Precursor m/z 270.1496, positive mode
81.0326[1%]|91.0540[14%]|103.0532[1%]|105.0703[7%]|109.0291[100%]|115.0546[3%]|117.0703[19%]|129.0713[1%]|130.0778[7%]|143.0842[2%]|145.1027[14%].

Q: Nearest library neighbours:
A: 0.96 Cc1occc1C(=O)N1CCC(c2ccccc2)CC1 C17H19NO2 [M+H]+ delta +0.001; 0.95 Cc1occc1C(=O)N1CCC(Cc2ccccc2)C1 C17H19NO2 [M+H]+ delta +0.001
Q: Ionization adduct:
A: [M+H-H2O]+
Q: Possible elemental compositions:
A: C12H24F3NOS (-0.6 ppm), C17H21NO3 (+2.6 ppm), C15H23F2NS (+3.3 ppm), C11H23F2NO5 (-5.4 ppm), C15H18FN5 (-6.0 ppm); 16 CHNOPSFCl formulas within 10 ppm
Q: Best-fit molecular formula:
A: C17H21NO3
Q: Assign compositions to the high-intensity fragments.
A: 145.1027 C11H13+; 130.0778 C10H10+; 117.0703 C9H9+; 115.0546 C9H7+; 109.0291 C6H5O2+; 105.0703 C8H9+; 91.0540 C7H7+
Q: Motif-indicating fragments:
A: 91.0540 = benzyl/tropylium
Q: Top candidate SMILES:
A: Cc1ccoc1C(=O)NCC(C)(CO)Cc1ccccc1
Q: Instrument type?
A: Bruker timsTOF Pro 2
Q: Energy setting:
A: 40 eV
Q: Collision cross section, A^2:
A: 158.6
